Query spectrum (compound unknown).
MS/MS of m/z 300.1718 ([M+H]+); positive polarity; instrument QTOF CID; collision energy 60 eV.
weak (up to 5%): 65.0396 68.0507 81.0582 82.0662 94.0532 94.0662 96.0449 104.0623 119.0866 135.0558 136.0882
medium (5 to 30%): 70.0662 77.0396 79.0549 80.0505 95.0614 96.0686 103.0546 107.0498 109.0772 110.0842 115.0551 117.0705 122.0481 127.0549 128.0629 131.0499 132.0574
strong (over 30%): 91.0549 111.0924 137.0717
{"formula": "C17H21N3O2", "smiles": "Cc1nn(C)c(C)c1C(=O)NC1CCc2ccccc2OC1"}
